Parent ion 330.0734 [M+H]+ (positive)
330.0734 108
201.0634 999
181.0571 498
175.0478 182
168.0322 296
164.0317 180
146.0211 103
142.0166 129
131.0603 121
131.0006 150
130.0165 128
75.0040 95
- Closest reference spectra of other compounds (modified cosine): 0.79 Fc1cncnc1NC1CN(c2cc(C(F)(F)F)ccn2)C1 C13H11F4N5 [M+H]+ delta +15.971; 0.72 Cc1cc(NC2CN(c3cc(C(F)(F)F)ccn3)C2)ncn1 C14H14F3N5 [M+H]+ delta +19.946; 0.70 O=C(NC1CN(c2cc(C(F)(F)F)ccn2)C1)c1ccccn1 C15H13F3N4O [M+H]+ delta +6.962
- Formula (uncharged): C13H11ClF3N5
- Ion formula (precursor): C13H12ClF3N5+
- Functional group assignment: pyridine, pyrimidine, trifluoromethyl, aryl chloride
- What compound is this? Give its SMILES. n1ccc(C(F)(F)F)cc1N1CC(Nc2ncc(Cl)cn2)C1
- MS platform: Orbitrap ID-X, MSn scans merged into one pseudo-MS2
- Which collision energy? stepped or merged NCE 20/30/40/60
